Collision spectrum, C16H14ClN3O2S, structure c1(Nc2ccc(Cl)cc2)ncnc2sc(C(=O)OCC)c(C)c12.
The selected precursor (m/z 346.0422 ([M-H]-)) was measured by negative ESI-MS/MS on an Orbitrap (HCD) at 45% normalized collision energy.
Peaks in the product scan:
Dominant [above 30% of base peak]	274.020 [C13H9ClN3S-]
Intermediate [5-30%]	272.004 [C13H7ClN3S-] 273.012 346.041 [C16H13ClN3O2S-]
Minor [below 5%]	136.009 237.035 318.010 [C14H9ClN3O2S-]
